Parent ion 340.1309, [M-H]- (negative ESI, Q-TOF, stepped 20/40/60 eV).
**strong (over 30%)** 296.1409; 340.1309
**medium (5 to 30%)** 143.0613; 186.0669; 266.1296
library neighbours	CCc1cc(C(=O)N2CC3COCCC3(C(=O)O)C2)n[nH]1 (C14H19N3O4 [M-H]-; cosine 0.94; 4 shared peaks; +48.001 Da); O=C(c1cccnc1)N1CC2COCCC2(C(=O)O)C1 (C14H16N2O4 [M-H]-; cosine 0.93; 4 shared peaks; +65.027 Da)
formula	C18H19N3O4
fragments	296.1409 C17H18N3O2-; 266.1296 C16H16N3O-; 186.0669 C10H8N3O-; 143.0613 C9H7N2-
neutral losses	CO2 (carbon dioxide) to 296.1409
groups	carboxylic acid, amide, benzene ring, pyrrolidine, pyrazole
smiles	c1(-c2ccccc2)cc(C(=O)N2CC3COCCC3(C(=O)O)C2)n[nH]1
